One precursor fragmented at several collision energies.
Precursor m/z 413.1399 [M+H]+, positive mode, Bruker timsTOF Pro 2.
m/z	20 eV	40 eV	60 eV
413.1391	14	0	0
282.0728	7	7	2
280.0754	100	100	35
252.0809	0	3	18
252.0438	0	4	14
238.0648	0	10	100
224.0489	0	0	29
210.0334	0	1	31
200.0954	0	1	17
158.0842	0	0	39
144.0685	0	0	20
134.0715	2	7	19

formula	C19H20N6O3S
smiles	CCn1c(CCC(=O)Nc2nc3ccccc3[nH]2)nc2cc(S(N)(=O)=O)ccc21
